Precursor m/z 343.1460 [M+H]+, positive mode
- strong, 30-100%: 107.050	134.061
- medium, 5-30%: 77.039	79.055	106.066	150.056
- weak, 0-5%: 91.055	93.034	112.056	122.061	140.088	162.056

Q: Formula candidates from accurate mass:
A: C19H19FN2O3 (+2.2 ppm), C15H25ClF2O4 (-6.5 ppm), C9H20ClF5N6 (+8.5 ppm), C24H19FO (-9.6 ppm); 66 CHNOPSFCl formulas within 10 ppm
Q: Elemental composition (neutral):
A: C19H19FN2O3
Q: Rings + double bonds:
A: 11
Q: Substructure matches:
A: amide; lactam; benzene ring; aryl fluoride
Q: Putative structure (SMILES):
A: CCN(C(=O)CCN1C(=O)COc2ccccc21)c1cccc(F)c1
Q: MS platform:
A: Bruker timsTOF Pro 2
Q: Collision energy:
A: 60 eV
